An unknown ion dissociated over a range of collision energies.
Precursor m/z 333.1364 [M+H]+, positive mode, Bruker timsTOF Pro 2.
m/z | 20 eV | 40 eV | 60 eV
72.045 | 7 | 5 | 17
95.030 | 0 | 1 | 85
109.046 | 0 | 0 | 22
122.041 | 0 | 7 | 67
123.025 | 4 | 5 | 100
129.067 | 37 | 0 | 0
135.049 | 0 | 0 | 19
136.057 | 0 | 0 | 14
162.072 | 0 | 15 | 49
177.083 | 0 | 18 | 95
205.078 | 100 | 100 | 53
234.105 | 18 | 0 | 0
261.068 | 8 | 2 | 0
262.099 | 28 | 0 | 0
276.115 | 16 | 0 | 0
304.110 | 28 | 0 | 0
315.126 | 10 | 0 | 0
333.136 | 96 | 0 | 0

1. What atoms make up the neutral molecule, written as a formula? C16H17FN4O3
2. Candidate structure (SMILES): CC1(c2nnc(-c3cccc(F)c3)o2)CN(C(=O)C2(O)CNC2)C1
